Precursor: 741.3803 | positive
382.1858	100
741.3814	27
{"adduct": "[2M+Na]+", "formula": "C18H25N5O3", "fragments": "382.1858 C18H25N5NaO3+", "instrument": "Bruker timsTOF Pro 2", "collision_energy": "20 eV", "ccs": "264.7"}
